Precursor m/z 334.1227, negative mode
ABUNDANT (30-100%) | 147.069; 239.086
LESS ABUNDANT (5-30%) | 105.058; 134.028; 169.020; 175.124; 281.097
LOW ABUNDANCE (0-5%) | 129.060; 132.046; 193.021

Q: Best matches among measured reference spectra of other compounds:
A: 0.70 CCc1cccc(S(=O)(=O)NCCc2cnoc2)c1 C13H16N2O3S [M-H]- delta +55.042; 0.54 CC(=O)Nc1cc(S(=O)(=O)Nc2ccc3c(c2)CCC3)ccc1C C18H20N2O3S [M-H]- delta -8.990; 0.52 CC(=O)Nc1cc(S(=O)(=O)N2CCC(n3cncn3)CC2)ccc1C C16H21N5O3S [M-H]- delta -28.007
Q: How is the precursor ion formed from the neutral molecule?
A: [M-H]-
Q: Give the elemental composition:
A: C16H21N3O3S
Q: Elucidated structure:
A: CC(=O)Nc1cc(S(=O)(=O)N(CCC#N)CC2CC2)ccc1C
Q: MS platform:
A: Bruker timsTOF Pro 2
Q: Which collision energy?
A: 40 eV
Q: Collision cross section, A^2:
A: 187.1
